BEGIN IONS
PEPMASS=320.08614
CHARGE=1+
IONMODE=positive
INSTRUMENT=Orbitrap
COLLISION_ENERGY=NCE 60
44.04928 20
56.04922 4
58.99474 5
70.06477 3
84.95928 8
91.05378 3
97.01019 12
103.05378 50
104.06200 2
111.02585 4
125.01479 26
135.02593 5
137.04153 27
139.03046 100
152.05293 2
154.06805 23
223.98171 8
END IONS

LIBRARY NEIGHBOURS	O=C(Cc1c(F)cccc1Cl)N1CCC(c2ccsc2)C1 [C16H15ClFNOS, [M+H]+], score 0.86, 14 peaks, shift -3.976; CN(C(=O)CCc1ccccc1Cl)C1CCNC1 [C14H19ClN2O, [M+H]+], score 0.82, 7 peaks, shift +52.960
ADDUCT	[M+H]+
NEUTRAL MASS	319.0798
CANDIDATE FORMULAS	C9H22ClN3O3S2 (-0.8 ppm), C17H18ClNOS (-2.8 ppm), C9H17Cl2F2N5O (+3.3 ppm), C12H15F2N3O3S (-4.2 ppm); 35 CHNOPSFCl formulas within 5 ppm
FORMULA	C17H18ClNOS
SMILES	O=C(CCc1cccc(Cl)c1)N1CCC(c2ccsc2)C1
